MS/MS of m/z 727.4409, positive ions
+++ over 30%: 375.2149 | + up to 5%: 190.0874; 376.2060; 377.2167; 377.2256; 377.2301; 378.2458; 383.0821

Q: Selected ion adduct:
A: [2M+Na]+
Q: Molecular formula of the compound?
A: C21H28N4O
Q: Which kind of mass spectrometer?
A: Bruker timsTOF Pro 2
Q: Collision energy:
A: 20/40/60 eV combined
Q: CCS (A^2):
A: 265.1
